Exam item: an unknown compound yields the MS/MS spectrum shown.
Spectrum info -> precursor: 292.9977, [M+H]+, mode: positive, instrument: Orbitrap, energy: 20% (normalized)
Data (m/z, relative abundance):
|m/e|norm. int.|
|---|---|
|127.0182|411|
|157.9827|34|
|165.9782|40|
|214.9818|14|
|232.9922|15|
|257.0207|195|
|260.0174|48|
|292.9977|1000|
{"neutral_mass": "291.9896", "precursor_ion": "C13H10ClN2S2+", "formula": "C13H9ClN2S2", "groups": "aniline nitrogen; benzene ring; thiazole; aryl chloride", "smiles": "Nc1ccc(Sc2nc3ccccc3s2)c(Cl)c1"}
